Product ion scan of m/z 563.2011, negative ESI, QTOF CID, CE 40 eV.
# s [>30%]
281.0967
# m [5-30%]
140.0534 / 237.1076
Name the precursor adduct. [2M-H]-
Chemical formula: C13H18N2O3S
Fragment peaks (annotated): 281.0967 C13H17N2O3S-, 237.1076 C12H17N2OS-, 140.0534 C7H10NS-
Identify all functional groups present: carboxylic acid; amide; thiazole
Canonical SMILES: c1(CNC(=O)C2CC2C(=O)O)nc(C(C)(C)C)cs1
